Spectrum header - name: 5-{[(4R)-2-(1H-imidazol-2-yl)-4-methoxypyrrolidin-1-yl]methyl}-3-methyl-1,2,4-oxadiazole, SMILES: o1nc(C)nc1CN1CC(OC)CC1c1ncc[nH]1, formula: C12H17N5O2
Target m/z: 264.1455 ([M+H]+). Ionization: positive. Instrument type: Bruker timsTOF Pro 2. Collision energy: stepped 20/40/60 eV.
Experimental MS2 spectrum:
68.050 : 4
69.045 : 16
78.034 : 3
80.050 : 77
84.045 : 4
95.061 : 8
107.061 : 9
112.076 : 5
119.061 : 6
136.088 : 3
148.087 : 3
164.083 : 39
180.114 : 14
196.109 : 100
264.146 : 21
Ion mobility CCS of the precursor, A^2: 155.6
